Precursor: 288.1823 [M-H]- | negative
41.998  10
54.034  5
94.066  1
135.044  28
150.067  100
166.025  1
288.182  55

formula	C15H23N5O
fragments	150.067 C7H8N3O-, 135.044 C6H5N3O-, 41.998 CNO-
diagnostic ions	41.998 = cyanate
smiles	CCc1[nH]nc(NC(=O)c2cc(C(C)(C)C)nn2C)c1C
instrument	Orbitrap ID-X, MSn scans merged into one pseudo-MS2
collision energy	merged NCE 20/40/45/60
